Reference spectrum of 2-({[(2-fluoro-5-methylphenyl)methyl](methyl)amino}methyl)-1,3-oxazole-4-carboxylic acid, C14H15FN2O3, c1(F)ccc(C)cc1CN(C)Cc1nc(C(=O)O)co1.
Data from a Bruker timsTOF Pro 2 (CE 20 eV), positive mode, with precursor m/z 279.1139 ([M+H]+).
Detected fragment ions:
strong (>30%): 166.1035 123.0614
weak (<5%): 279.1134
CCS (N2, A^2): 162.1
